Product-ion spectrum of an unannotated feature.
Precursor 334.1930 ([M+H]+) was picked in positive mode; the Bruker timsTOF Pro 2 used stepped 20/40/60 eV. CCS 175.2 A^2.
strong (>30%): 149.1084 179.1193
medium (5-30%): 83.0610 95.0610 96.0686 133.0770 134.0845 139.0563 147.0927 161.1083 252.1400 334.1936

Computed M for [M+H]+: 334.1930 - 1.0073 = 333.1857
How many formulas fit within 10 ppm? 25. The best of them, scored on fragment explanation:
C11H24FN9S -0.7 ppm, 100%
C18H24FN3O2 +1.4 ppm, 100%
C15H25F2N3O3 -2.0 ppm, 100%
C13H25ClFN7 +4.0 ppm, 100%
On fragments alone C18H24FN3O2 and C11H24FN9S are a draw. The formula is C18H24FN3O2 (+1.4 ppm, RDBE 8).
With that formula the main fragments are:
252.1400 C14H19FNO2+, loss of C4H6N2
139.0563 C8H8FO+, loss of C10H17N3O
96.0686 C5H8N2+, loss of C13H17FNO2
83.0610 C4H7N2+, loss of C14H18FNO2
Structure: COc1cccc(CNC(c2nccn2C)C2CCOCC2)c1F (C18H24FN3O2).
